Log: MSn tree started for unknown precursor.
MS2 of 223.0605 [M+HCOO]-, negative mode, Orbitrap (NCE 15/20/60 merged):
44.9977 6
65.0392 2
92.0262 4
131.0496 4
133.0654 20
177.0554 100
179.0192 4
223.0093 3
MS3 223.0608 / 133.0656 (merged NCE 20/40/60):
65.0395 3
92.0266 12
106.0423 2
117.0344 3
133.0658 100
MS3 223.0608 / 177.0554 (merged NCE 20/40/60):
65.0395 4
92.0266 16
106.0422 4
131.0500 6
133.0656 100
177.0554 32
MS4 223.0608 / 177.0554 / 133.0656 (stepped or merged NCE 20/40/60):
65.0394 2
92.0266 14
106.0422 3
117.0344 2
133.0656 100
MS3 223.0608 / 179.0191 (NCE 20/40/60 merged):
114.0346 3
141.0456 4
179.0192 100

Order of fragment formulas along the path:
C11H11O5-, minus C2H2O4 gives C9H9O-
C11H11O5-, minus CH2O2 gives C10H9O3-, minus CO2 gives C9H9O-
{"formula": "C10H10O3", "smiles": "O=C(O)C1CC1c1cccc(O)c1"}
